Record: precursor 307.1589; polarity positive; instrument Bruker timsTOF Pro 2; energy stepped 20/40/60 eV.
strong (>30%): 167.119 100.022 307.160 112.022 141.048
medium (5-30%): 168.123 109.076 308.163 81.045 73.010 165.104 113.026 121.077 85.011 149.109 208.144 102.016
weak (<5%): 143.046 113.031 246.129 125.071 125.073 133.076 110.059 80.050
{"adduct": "[M+H]+", "precursor_ion": "C15H23N4OS+", "formula": "C15H22N4OS", "smiles": "CCn1cc(C2OCCC2CNCc2scnc2C)cn1"}
